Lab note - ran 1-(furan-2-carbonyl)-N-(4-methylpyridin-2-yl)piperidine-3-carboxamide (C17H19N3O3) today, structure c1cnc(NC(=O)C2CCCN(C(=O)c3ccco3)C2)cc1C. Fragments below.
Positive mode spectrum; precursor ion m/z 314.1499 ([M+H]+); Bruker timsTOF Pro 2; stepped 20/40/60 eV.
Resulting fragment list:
mz,intensity
67.0547,2
92.0497,7
94.0655,10
95.0131,100
109.0765,15
121.0763,2
138.0555,6
178.0868,10
206.0818,37
314.1507,57
